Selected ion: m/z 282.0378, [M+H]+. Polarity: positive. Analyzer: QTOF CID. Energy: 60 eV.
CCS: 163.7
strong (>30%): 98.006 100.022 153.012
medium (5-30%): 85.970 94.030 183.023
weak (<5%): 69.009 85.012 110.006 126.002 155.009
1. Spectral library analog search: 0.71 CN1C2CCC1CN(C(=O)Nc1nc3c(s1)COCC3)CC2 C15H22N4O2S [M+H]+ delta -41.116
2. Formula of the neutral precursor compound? C11H11N3O2S2
3. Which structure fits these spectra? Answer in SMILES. Cc1ncc(C(=O)Nc2nc3c(s2)COCC3)s1
